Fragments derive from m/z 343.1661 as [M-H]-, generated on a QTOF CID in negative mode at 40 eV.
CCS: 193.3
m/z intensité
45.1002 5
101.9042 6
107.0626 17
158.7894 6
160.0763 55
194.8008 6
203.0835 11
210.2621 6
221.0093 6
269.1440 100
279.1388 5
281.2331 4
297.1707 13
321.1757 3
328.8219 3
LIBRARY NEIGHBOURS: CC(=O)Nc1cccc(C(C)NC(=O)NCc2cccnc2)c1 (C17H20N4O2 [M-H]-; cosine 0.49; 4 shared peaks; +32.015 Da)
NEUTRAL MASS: 344.1736
FORMULA: C19H24N2O4
NAME: 3-{1-[4-(2-oxopyrrolidin-1-yl)benzoyl]piperidin-2-yl}propanoic acid
SMILES: O=C(O)CCC1CCCCN1C(=O)c1ccc(N2CCCC2=O)cc1
